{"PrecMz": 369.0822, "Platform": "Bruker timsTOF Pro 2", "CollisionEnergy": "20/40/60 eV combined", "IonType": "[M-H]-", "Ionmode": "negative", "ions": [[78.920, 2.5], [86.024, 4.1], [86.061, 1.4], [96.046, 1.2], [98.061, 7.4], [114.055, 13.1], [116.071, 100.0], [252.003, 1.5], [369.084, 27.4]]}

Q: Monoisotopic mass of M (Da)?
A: 370.0892
Q: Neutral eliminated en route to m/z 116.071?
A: C11H12BrNO
Q: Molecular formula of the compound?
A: C16H23BrN2O3
Q: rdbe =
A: 6
Q: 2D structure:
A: C1(O)CC(CO)N(C(=O)NC(C)CCc2ccc(Br)cc2)C1
Q: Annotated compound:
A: (2S,4S)-N-[4-(4-bromophenyl)butan-2-yl]-4-hydroxy-2-(hydroxymethyl)pyrrolidine-1-carboxamide
